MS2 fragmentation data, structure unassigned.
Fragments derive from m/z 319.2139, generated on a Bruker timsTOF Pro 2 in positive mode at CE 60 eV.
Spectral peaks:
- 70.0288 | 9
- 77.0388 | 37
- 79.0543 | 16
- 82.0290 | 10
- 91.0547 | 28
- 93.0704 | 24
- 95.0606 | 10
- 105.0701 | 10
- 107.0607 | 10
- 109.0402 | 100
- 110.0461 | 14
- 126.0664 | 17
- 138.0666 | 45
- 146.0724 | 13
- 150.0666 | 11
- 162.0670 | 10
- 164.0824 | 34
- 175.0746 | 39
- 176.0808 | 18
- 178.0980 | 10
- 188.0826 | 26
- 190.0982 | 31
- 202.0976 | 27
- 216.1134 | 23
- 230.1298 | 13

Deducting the [M+H]+ adduct from the precursor gives 319.2139 - 1.0073 = 318.2066 Da.
Against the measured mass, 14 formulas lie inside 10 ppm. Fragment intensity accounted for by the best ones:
C15H31N2O3P -1.9 ppm, 47%
C17H26N4O2 +3.3 ppm, 98%
C12H27ClN8 +6.0 ppm, 69%
C10H23FN10O +8.1 ppm, 77%
Top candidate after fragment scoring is C17H26N4O2 at +3.3 ppm with RDBE 7.
Key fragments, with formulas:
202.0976 C11H12N3O+, loss of C6H15NO
190.0982 C10H12N3O+, loss of C7H15NO
164.0824 C8H10N3O+, loss of C9H17NO
138.0666 C6H8N3O+, loss of C11H19NO
109.0402 C5H5N2O+, loss of C12H22N2O
91.0547 C7H7+, loss of C10H20N4O2
77.0388 C6H5+, loss of C11H22N4O2
Correct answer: CCC(=O)NC1C2CCCN(c3nccc(OC)n3)C2C1(C)C with formula C17H26N4O2
